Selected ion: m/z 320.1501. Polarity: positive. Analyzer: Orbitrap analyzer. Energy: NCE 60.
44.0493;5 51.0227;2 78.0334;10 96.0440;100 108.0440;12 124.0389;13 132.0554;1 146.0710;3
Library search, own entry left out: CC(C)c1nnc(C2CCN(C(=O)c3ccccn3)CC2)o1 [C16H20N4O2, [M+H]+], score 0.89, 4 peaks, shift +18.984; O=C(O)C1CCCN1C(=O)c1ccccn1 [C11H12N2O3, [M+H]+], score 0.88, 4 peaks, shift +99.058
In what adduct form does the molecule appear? [M+H]+
Which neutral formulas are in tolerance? C14H22FNO6 (-0.9 ppm), C18H17N5O (-1.5 ppm), C11H23F2NO7 (-4.5 ppm); 16 CHNOPSFCl formulas within 5 ppm
Best-fit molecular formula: C18H17N5O
Fragment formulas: 108.0440 C6H6NO+; 96.0440 C5H6NO+; 78.0334 C5H4N+; 44.0493 C2H6N+
Rings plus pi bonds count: 13
Functional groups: amide, nitrile, pyridine, pyrrolidine
Proposed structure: N#Cc1ccc(N2CC3CN(C(=O)c4ccccn4)CC3C2)nc1
